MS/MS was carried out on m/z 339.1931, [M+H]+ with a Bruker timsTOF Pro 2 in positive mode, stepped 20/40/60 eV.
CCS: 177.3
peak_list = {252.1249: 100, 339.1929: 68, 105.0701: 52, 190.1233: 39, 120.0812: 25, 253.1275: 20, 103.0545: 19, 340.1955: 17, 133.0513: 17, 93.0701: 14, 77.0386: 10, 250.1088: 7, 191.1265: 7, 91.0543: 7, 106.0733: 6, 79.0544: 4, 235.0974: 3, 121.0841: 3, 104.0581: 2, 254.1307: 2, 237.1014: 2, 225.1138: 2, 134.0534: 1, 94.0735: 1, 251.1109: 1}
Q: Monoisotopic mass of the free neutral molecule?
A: 338.1855
Q: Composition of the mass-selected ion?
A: C18H23N6O+
Q: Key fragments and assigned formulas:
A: 252.1249 C14H14N5+, 190.1233 C12H16NO+, 105.0701 C8H9+
Q: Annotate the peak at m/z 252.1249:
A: C14H14N5+
Q: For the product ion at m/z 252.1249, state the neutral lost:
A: C4H9NO
Q: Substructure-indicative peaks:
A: 91.0543 = benzyl/tropylium, 77.0386 = phenyl
Q: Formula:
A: C18H22N6O
Q: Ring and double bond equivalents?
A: 11
Q: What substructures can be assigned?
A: alcohol, tertiary amine, benzene ring, pyrrolidine, pyrazole, pyrimidine
Q: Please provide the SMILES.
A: Cn1ncc2c(NCc3ccccc3CN3CCC(O)C3)ncnc21
Q: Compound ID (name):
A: 1-({2-[({1-methyl-1H-pyrazolo[3,4-d]pyrimidin-4-yl}amino)methyl]phenyl}methyl)pyrrolidin-3-ol
